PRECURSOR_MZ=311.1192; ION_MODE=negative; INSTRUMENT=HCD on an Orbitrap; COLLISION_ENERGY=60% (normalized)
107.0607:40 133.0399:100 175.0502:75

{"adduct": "[M-H]-", "formula": "C18H17FN2O2", "smiles": "CC(=O)Nc1cccc(NC(=O)C2(c3ccc(F)cc3)CC2)c1"}
